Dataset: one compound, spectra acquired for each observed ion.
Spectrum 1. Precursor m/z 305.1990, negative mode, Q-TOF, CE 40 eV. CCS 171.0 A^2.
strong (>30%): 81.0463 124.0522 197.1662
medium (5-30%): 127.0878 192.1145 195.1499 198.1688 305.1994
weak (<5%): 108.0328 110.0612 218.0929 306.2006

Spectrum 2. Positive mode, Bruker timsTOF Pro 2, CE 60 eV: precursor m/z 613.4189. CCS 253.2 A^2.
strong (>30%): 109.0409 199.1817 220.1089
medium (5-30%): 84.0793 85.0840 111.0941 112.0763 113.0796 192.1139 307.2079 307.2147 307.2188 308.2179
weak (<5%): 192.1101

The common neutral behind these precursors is 306.2063 from 305.1990 as [M-H]-, 306.2058 from 613.4189 as [2M+H]+.
formula: C16H26N4O2
fragments: from the [M-H]- precursor, 197.1662 C11H21N2O-; 195.1499 C11H19N2O-; 192.1145 C10H14N3O-; 124.0522 C5H6N3O-; 81.0463 C4H5N2-
smiles: C(=O)(c1c[nH]c(C)n1)N1CCC(C(=O)NC(C)C(C)C)CC1
